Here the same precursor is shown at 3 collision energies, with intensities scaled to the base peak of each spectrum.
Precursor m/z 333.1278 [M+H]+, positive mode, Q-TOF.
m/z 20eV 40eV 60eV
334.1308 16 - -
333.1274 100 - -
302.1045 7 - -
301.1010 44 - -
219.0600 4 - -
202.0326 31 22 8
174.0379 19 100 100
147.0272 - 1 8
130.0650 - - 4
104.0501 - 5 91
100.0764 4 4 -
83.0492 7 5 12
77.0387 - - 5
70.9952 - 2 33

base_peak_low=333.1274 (C17H21N2O3S+); base_peak_high=174.0379 (C10H8NS+)
1. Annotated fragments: 301.1010 C16H17N2O2S+, 202.0326 C11H8NOS+, 174.0379 C10H8NS+, 104.0501 C7H6N+, 83.0492 C5H7O+
2. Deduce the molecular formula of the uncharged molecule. C17H20N2O3S
3. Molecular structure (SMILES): COC1CCOCC1NC(=O)Cc1csc(-c2ccccc2)n1
